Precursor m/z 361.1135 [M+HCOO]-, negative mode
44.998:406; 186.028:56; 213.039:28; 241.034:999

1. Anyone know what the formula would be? C13H15F3N4O2
2. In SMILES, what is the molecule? CC(C)(C)OC(=O)NCc1nnc2cc(C(F)(F)F)ccn12
3. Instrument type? Orbitrap ID-X
4. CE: NCE 20%
